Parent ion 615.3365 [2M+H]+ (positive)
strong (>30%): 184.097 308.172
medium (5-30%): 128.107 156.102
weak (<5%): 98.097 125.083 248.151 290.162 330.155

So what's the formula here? C14H21N5O3. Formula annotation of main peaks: 308.172 C14H22N5O3+, 184.097 C9H14NO3+, 156.102 C8H14NO2+, 128.107 C7H14NO+, 98.097 C6H12N+. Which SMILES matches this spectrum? C(C(=O)N1CCn2cnnc2C1)N1CCCCC(OC)C1=O. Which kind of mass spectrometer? Bruker timsTOF Pro 2. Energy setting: 20/40/60 eV combined. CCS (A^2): 233.4.
